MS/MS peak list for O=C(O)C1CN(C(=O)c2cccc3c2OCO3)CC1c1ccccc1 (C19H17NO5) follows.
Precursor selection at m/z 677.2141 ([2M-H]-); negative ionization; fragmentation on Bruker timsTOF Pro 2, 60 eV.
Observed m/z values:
m/z|Intensity
91.019|6
117.071|100
121.029|2
164.035|30
294.114|6
338.105|30
